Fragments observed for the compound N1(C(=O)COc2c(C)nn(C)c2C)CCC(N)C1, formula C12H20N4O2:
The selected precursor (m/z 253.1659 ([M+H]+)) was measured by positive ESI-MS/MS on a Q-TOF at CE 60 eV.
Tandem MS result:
68.049|0.44[C4H6N+] 82.066|0.46[C5H8N+] 85.077|0.46[C4H9N2+] 96.045|0.39[C5H6NO+] 96.070|0.50[C5H8N2+] 98.059|0.79[C5H8NO+] 99.092|0.65[C5H11N2+] 108.068|0.26[C6H8N2+] 109.076|1.00[C6H9N2+] 111.093|0.57[C6H11N2+] 123.094|0.39[C7H11N2+] 124.062|0.76[C6H8N2O+]
CCS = 160.0
